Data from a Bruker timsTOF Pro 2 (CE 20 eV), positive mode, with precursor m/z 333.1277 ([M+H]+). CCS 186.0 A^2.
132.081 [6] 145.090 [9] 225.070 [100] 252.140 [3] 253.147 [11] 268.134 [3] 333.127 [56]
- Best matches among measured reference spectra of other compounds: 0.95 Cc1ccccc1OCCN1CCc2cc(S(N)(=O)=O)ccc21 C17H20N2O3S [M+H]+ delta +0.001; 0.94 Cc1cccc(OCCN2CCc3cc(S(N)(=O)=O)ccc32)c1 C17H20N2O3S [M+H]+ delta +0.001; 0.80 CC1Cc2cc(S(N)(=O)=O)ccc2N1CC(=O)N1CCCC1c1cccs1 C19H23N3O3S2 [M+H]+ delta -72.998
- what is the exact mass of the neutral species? 332.1195
- Possible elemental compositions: C17H20N2O3S (+2.9 ppm), C9H17ClN10O2 (-6.1 ppm), C10H21FN2O9 (-8.1 ppm); 72 CHNOPSFCl formulas within 10 ppm
- Which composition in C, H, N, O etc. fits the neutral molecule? C17H20N2O3S
- What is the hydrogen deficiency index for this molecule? 9
- Key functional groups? aniline nitrogen; sulfonamide; benzene ring
- Which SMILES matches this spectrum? Cc1ccc(OCCN2CCc3cc(S(N)(=O)=O)ccc32)cc1
